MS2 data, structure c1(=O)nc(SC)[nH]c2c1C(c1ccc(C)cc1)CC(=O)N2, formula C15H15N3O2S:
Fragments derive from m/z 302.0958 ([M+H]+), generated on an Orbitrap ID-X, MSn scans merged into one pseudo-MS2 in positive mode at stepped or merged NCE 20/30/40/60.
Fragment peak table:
64.018 28
74.006 16
94.029 19
109.040 9
120.008 32
137.035 16
162.030 44
210.033 100
